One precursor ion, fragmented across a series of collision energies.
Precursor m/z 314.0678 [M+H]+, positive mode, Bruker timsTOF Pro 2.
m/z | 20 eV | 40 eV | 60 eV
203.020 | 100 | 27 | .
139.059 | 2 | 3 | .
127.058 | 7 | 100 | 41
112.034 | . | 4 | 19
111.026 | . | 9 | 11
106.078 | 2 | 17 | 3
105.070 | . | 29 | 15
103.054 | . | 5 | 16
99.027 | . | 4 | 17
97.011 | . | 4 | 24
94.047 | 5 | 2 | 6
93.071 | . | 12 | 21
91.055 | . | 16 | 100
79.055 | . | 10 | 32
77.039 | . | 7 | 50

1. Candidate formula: C11H17F2NO3S2
2. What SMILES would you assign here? CC(C)(C)c1ccc(S(=O)(=O)NCC(F)(F)CO)s1
